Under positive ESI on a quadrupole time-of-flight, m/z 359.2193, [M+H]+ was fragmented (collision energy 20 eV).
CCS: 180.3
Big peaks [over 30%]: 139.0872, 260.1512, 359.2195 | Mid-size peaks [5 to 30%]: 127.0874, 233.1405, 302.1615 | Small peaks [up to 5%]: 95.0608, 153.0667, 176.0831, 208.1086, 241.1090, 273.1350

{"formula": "C18H26N6O2", "smiles": "COCCn1cc(CNC2CC(=O)N(C3CC3)C2c2ccnn2C)cn1"}
